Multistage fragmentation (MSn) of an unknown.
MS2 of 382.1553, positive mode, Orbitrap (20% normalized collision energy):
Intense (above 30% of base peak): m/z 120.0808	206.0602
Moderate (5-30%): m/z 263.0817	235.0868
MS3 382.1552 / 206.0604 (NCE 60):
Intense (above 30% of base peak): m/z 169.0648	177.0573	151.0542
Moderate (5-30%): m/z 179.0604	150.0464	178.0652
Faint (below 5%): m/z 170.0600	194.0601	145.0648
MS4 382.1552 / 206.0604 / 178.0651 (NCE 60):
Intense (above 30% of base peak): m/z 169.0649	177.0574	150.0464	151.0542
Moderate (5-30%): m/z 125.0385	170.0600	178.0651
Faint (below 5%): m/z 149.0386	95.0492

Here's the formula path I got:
C24H20N3O2+, minus C10H12N2O gives C14H8NO+, minus CO gives C13H8N+
1. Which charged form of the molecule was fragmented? [M+H]+
2. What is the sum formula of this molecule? C24H19N3O2
3. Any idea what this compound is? 2'-cyano-N-[2-(2,3-dihydro-1H-indol-1-yl)-2-oxoethyl]-[1,1'-biphenyl]-2-carboxamide
4. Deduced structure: N#Cc1ccccc1-c1ccccc1C(=O)NCC(=O)N1CCc2ccccc21
